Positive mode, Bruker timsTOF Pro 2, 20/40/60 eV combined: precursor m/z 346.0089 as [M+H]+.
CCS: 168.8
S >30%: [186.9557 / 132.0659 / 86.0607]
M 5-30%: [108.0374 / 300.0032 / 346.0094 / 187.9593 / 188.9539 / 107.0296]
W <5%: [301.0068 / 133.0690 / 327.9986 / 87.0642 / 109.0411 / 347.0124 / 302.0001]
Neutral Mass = 345.0012
Neutral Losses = CH2O2 (formic acid (or H2O + CO)) to 300.0032
Formula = C13H13BrFNO4
Rdbe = 7
Groups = carboxylic acid, amide, benzene ring, morpholine, aryl fluoride, aryl bromide
Smiles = O=C(O)C1COCCN1C(=O)Cc1ccc(F)c(Br)c1
